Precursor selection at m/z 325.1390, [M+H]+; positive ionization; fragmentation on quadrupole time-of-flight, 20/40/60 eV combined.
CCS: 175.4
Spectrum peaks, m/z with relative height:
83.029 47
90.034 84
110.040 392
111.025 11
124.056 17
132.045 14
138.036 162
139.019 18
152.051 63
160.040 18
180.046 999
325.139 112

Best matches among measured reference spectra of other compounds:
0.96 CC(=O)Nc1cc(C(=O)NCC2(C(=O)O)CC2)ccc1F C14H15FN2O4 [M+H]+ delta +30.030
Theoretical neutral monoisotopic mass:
324.1308
So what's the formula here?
C16H21FN2O2S
SMILES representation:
CC(=O)Nc1cc(C(=O)N2CCSC(C(C)C)C2)ccc1F
Q: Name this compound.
N-{2-fluoro-5-[2-(propan-2-yl)thiomorpholine-4-carbonyl]phenyl}acetamide
